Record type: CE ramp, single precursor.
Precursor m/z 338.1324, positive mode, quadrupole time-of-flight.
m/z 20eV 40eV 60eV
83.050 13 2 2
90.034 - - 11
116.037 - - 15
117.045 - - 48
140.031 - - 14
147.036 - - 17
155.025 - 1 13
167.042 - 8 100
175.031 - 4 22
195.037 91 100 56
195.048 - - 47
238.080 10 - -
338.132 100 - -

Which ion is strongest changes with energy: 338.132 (C16H18F2N3O3+) at the low end, 167.042 (C8H5F2N2+) at the high end.
ADDUCT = [M+H]+
FORMULA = C16H17F2N3O3
SMILES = c1(C(=O)N2CCOC3(CCOC3)C2)cccc2[nH]c(C(F)F)nc12
